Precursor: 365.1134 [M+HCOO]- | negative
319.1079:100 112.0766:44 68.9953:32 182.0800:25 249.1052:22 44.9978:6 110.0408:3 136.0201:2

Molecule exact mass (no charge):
320.1148
Which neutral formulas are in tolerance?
C14H17ClN6O (-0.1 ppm), C14H16F4N2O2 (+1.3 ppm), C9H14F2N8O3 (-1.5 ppm), C11H17F5N2O3 (-2.3 ppm), C10H18FN6O3P (-3.1 ppm); 30 CHNOPSFCl formulas within 5 ppm
So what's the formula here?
C14H16F4N2O2
What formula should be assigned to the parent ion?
C15H17F4N2O4-
What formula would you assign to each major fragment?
319.1079 C14H15F4N2O2-, 182.0800 C7H11F3NO-, 112.0766 C6H10NO-, 110.0408 C6H5FN-, 68.9953 CF3-
What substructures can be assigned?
alcohol; urea; benzene ring; piperidine; trifluoromethyl; aryl fluoride
Translate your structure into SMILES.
O=C(Nc1cccc(F)c1)N1CCC(C(O)C(F)(F)F)CC1
Which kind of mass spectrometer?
Orbitrap ID-X
CE:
stepped or merged NCE 15/20/60
